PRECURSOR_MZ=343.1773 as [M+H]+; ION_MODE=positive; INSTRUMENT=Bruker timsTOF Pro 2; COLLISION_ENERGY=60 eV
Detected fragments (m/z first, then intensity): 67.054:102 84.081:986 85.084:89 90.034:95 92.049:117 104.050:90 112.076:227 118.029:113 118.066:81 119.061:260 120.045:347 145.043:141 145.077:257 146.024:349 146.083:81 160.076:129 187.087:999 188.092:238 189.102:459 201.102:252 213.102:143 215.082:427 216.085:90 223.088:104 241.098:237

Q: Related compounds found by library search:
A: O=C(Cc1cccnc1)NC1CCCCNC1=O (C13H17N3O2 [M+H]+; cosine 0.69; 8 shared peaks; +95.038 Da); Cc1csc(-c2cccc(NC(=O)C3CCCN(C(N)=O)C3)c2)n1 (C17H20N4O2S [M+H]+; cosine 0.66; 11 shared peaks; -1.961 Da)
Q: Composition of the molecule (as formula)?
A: C18H22N4O3
Q: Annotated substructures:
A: amide; urea; benzene ring; piperidine
Q: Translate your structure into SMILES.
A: Cc1nc(-c2ccc(NC(=O)C3CCCN(C(N)=O)C3)cc2)oc1C
Q: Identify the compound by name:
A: N3-[4-(4,5-dimethyl-1,3-oxazol-2-yl)phenyl]piperidine-1,3-dicarboxamide
